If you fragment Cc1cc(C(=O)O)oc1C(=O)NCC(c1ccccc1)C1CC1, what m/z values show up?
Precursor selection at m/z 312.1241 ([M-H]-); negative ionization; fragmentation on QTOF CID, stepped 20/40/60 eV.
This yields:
{"MZ": [80.050,124.040,137.048,268.134],
 "intensity": [200,999,55,394]}
CCS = 184.9
